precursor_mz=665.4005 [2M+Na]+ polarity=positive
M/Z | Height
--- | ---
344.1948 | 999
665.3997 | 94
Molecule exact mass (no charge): 321.2052
Deduce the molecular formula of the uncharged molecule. C17H27N3O3
In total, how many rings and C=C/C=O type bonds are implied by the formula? 6
MS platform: Bruker timsTOF Pro 2
Collision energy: 20 eV
Collision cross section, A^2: 267.9
